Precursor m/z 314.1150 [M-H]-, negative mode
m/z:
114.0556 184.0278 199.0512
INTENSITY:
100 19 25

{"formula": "C16H17N3O4", "smiles": "Cn1nc(CC(=O)N2CCCC2C(=O)O)c2ccccc2c1=O", "instrument": "Bruker timsTOF Pro 2", "collision_energy": "40 eV", "ccs": "177.0"}
